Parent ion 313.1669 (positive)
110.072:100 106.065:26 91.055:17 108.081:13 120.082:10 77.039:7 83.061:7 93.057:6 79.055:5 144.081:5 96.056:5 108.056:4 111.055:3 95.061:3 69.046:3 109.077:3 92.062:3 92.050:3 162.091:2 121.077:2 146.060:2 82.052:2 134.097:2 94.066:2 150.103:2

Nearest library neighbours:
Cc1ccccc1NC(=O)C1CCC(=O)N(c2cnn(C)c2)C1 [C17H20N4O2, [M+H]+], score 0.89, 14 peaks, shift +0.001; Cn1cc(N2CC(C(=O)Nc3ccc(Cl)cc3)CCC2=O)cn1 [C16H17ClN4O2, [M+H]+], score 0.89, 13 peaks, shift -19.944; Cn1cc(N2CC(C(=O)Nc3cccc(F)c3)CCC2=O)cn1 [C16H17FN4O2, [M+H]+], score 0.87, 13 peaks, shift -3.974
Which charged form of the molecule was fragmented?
[M+H]+
Possible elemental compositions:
C15H25N2O3P (-2.1 ppm), C17H20N4O2 (+3.2 ppm), C14H24ClF3N2 (+5.2 ppm), C16H24O6 (+7.5 ppm), C14H30ClO3P (-8.0 ppm); 31 CHNOPSFCl formulas within 10 ppm
State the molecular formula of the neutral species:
C17H20N4O2
What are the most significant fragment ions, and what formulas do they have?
120.082 C8H10N+; 110.072 C5H8N3+; 108.081 C7H10N+; 106.065 C7H8N+; 93.057 C6H7N+; 91.055 C7H7+; 83.061 C4H7N2+; 77.039 C6H5+
Informative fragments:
77.039 = phenyl
What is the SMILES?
c1nn(C)cc1N1CC(C(=O)Nc2ccc(C)cc2)CCC1=O
Instrument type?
Bruker timsTOF Pro 2
Energy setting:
60 eV
Collision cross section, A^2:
182.4
